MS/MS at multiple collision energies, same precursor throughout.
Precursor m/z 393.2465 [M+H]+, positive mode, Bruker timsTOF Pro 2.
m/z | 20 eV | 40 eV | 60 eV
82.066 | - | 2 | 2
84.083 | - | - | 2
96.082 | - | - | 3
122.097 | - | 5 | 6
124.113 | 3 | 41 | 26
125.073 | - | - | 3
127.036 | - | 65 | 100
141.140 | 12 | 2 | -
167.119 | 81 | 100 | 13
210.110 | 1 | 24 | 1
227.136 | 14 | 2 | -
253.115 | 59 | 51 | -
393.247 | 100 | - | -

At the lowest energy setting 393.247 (C21H31F2N4O+) is the base peak; at the highest, 127.036 (C7H5F2+) is.
- Major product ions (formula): 253.115 C13H15F2N2O+; 227.136 C12H17F2N2+; 210.110 C12H14F2N+; 167.119 C9H15N2O+; 141.140 C8H17N2+; 127.036 C7H5F2+; 124.113 C8H14N+
- From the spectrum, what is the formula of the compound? C21H30F2N4O
- SMILES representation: O=C(NC1CCN(Cc2ccc(F)c(F)c2)CC1)NC1CCN(C2CC2)CC1
